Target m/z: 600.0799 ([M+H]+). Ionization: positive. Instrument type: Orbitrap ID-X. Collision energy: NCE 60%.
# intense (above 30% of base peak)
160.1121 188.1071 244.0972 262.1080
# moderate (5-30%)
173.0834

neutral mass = 599.0726
precursor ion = C27H27BrN3O6S+
fragments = 244.0972 C14H14NO3+; 188.1071 C12H14NO+; 173.0834 C11H11NO+; 160.1121 C11H14N+
formula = C27H26BrN3O6S
groups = amide; aniline nitrogen; benzene ring; piperazine; aryl bromide
smiles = CCN(CC)c1ccc2cc(C(=O)N3CCN(C(=O)C4=Cc5c(Br)cccc5S4(=O)=O)CC3)c(=O)oc2c1
name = STAT3-IN-3
